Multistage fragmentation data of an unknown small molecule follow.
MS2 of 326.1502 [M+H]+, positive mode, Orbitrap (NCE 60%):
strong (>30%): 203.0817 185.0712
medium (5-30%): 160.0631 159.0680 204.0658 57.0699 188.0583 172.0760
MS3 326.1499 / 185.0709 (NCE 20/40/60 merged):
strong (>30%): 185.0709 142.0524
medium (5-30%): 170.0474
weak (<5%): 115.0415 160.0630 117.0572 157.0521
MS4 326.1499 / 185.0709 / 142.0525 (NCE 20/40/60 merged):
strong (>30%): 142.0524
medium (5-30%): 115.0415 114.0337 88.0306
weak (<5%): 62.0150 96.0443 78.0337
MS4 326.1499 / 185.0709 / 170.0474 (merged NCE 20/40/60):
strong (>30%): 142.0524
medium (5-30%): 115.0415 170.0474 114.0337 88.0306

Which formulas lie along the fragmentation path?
C18H20N3O3+, minus C7H11NO2 gives C11H9N2O+, minus C2H3O gives C9H6N2+
C18H20N3O3+, minus C7H11NO2 gives C11H9N2O+, minus CH3 gives C10H6N2O+
Formula	C18H19N3O3
Smiles	COc1ccc2nccc(C(=O)Nc3cc(C(C)(C)C)no3)c2c1
Name	N-(3-tert-butyl-1,2-oxazol-5-yl)-6-methoxyquinoline-4-carboxamide
